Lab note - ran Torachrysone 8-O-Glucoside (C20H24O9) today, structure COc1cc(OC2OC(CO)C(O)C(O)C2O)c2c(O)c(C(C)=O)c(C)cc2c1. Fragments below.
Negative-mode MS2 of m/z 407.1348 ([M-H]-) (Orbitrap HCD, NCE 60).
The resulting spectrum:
mz,intensity,formula
215.034,10,
230.057,100,C13H10O4-
245.081,40,C14H13O4-
